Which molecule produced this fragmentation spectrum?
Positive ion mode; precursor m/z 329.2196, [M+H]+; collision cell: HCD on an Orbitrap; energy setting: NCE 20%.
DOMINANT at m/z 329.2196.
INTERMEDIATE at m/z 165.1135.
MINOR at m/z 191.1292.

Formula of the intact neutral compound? C16H24N8
2D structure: CN(C)c1ccnc(N2CCN(c3nccc(N(C)C)n3)CC2)n1
Best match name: 2-{4-[4-(dimethylamino)pyrimidin-2-yl]piperazin-1-yl}-N,N-dimethylpyrimidin-4-amine
